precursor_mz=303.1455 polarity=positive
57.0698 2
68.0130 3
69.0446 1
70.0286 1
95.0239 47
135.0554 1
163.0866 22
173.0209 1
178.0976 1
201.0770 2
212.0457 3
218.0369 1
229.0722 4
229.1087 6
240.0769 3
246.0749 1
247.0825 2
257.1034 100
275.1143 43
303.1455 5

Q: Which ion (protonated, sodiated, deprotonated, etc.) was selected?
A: [M+H]+
Q: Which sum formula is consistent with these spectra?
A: C15H18N4O3
Q: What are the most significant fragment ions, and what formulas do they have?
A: 275.1143 C13H15N4O3+; 257.1034 C13H13N4O2+; 229.1087 C12H13N4O+
Q: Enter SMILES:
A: C(C)Oc1ccc(Nc2ncc(C(=O)OCC)c(N)n2)cc1
Q: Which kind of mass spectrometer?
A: Orbitrap ID-X
Q: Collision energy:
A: 45% (normalized)
